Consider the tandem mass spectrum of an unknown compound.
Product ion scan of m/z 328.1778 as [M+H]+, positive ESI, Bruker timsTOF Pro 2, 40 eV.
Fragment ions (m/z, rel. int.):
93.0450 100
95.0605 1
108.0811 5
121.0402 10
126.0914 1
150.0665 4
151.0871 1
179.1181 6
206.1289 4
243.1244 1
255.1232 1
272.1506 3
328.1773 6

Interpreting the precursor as [M+H]+ gives M = 328.1778 - 1.0073, i.e. 327.1705 Da.
formula_candidates=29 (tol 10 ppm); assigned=C17H21N5O2; error=+3.1 ppm; rdbe=10
My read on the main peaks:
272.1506 C14H18N5O+, loss of C3H4O
206.1289 C11H16N3O+, loss of C6H6N2O
179.1181 C10H15N2O+, loss of C7H7N3O
150.0665 C7H8N3O+, loss of C10H14N2O
121.0402 C6H5N2O+, loss of C11H17N3O
108.0811 C7H10N+, loss of C10H12N4O2
93.0450 C5H5N2+, loss of C12H17N3O2
Compound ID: 2-[(3aR,6aR)-3a-(5-ethyl-1,3,4-oxadiazol-2-yl)-octahydrocyclopenta[c]pyrrole-2-carbonyl]-3-methylpyrazine; molecular formula C17H21N5O2; SMILES CCc1nnc(C23CCCC2CN(C(=O)c2nccnc2C)C3)o1
